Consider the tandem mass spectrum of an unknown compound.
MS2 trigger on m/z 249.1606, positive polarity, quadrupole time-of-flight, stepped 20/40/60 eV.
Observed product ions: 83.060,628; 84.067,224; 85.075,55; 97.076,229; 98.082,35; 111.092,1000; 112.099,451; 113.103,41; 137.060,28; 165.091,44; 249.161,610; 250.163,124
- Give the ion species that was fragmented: [M+H]+
- So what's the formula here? C14H20N2O2
- 2D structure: CCc1ccc(C2COCCN2CCCC#N)o1
